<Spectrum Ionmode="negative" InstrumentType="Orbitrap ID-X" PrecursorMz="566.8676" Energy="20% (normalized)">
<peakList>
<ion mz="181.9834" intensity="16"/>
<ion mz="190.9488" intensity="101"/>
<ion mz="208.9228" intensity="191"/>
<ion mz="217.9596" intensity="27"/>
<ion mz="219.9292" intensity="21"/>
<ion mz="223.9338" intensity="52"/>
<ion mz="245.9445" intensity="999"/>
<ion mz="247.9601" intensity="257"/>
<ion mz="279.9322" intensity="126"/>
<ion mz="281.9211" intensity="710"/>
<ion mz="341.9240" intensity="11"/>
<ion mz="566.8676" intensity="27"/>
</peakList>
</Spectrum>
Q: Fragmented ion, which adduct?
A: [M-H]-
Q: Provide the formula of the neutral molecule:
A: C16H16Cl4N2O4S4
Q: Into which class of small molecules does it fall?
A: Benzenesulfonamides
Q: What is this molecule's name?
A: KC7f2
Q: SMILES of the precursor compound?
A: O=S(=O)(NCCSSCCNS(=O)(=O)c1cc(Cl)ccc1Cl)c1cc(Cl)ccc1Cl
